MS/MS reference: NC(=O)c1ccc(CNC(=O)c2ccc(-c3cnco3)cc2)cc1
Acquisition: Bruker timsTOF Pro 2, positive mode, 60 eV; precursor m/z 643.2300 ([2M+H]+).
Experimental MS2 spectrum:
106.065 35 C7H8N+
134.060 100 C8H8NO+
172.040 23 C10H6NO2+
305.093 24 C18H13N2O3+
